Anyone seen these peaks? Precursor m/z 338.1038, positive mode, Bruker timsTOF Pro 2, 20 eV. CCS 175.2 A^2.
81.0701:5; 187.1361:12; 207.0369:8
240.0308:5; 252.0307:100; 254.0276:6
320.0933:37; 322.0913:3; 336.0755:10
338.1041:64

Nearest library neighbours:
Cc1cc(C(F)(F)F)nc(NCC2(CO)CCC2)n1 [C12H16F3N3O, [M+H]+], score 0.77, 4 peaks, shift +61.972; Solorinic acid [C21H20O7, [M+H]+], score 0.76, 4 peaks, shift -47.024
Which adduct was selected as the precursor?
[M+H]+
What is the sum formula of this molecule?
C14H18F3NO3S
Key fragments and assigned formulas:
320.0933 C14H17F3NO2S+; 252.0307 C9H9F3NO2S+; 240.0308 C8H9F3NO2S+; 187.1361 C13H17N+; 81.0701 C6H9+
Which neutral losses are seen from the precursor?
H2O (water) to 320.0933
Please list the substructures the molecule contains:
sulfone, alcohol, aniline nitrogen, benzene ring, trifluoromethyl
Proposed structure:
CN(CC1CCCC1O)c1ccc(S(=O)(=O)C(F)(F)F)cc1
So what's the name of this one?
2-{[methyl(4-trifluoromethanesulfonylphenyl)amino]methyl}cyclopentan-1-ol
